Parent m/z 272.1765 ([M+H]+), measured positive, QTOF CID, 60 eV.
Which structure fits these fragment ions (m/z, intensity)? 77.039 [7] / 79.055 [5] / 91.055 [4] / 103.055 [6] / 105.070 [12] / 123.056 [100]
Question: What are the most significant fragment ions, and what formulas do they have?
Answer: 123.056 C6H7N2O+, 105.070 C8H9+, 103.055 C8H7+, 79.055 C6H7+, 77.039 C6H5+
Question: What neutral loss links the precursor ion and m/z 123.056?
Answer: C10H15N
Question: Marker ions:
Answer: 91.055 = benzyl/tropylium; 77.039 = phenyl
Question: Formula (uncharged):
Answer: C16H21N3O
Question: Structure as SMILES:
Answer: c1(C)cc(C(=O)NCCc2ccc(CC)cc2)nn1C
